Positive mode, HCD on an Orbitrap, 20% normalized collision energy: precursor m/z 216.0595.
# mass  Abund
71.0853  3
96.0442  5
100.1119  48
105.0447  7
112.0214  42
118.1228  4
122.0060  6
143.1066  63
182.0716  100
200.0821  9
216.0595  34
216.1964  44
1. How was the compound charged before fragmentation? [M+H]+
2. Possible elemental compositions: C6H12F2NO3P (-0.3 ppm), C5H8F3N3O3 (+2.1 ppm), C11H9N3S (+2.3 ppm), C8H10FN3OS (-3.0 ppm), C10H11ClFNO (+4.2 ppm); 6 CHNOPSFCl formulas within 5 ppm
3. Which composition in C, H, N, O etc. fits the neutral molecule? C11H9N3S
